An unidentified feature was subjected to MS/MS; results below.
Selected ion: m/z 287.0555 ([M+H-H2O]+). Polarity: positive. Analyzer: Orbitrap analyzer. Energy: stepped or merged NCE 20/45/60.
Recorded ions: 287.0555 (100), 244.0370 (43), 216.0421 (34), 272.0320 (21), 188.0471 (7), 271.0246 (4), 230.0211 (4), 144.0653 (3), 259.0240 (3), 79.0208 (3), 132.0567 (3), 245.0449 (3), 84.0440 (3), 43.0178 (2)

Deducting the [M+H-H2O]+ adduct from the precursor gives 287.0555 + 17.0033 = 304.0588 Da.
With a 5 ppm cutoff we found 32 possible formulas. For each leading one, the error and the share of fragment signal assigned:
C15H12O7 +1.6 ppm, 91%
C13H14F2O4S +2.3 ppm, 91%
C10H13ClN4O5 +4.4 ppm, 67%
C9H13N4O6P +5.0 ppm, 67%
Equal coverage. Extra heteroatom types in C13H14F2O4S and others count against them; C15H12O7 stands (+1.6 ppm, RDBE 10).
Reading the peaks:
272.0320 C14H8O6+, loss of a methyl radical (CH3)
271.0246 C14H7O6+, loss of CH4
259.0240 C13H7O6+, loss of ethylene (C2H4)
244.0370 C13H8O5+, loss of C2H3O
230.0211 C12H6O5+, loss of C3H5O
216.0421 C12H8O4+, loss of C3H3O2
188.0471 C11H8O3+, loss of C4H3O3
Explained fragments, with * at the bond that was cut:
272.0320 *c1cc2oc3c(c(=O)c2c(C(=O)O)c1O)COC(C)=C3
271.0246 *c1cc2oc3c(c(=O)c2c(C(=O)O)c1O)COC(C)=C3
259.0240 *C1=Cc2oc3cc(*)c(O)c(C(=O)O)c3c(=O)c2CO1
Can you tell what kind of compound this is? Benzopyrans / 1-benzopyrans
Everything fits COc1cc2oc3c(c(=O)c2c(C(=O)O)c1O)COC(C)=C3, a C15H12O7 molecule.
